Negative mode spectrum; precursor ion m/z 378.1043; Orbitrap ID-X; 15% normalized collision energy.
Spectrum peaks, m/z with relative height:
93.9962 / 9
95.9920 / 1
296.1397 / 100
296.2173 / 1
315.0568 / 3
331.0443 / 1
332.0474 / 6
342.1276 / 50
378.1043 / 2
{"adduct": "[M+Cl]-", "neutral_mass": "343.1354", "formula": "C18H21N3O2S", "rdbe": "10", "groups": "amide, thioether, benzene ring, indole", "smiles": "Cc1cccc2cc(C(=O)N3CSCC3C(=O)NCC3CC3)[nH]c12"}
